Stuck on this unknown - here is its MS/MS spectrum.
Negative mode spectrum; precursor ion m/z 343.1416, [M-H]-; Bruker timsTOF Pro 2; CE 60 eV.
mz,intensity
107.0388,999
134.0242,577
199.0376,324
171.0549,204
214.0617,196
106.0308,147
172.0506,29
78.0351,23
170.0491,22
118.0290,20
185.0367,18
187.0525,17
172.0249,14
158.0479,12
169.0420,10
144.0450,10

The [M-H]- assignment implies a neutral mass of 343.1416 + 1.0073 = 344.1489 Da.
A 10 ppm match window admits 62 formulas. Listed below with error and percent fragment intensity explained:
C17H20N4O4 +1.2 ppm, 100%
C15H25N2O5P -3.6 ppm, 99%
C15H25FN4S2 -4.6 ppm, 99%
Most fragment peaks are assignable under C17H20N4O4, so it is kept (+1.2 ppm, RDBE 10).
Main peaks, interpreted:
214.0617 C11H8N3O2-, loss of C6H11NO2
171.0549 C10H7N2O-, loss of C7H12N2O3
134.0242 C7H4NO2-, loss of C10H15N3O2
106.0308 C6H4NO-, loss of C11H15N3O3
What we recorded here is 1-methyl-N-{4-[2-(morpholin-4-yl)-2-oxoethoxy]phenyl}-1H-pyrazole-4-carboxamide, with formula C17H20N4O4 and SMILES Cn1cc(C(=O)Nc2ccc(OCC(=O)N3CCOCC3)cc2)cn1.
